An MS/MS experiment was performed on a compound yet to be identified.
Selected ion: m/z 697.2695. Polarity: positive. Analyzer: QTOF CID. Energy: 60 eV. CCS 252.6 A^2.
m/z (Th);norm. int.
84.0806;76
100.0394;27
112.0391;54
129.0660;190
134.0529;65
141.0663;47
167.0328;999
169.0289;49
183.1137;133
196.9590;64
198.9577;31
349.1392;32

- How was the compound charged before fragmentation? [2M+H]+
- Neutral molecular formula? C18H21FN2O2S
- Enter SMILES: O=C(NC1CCSc2c(F)cccc21)C1CC(=O)N(CC2CC2)C1
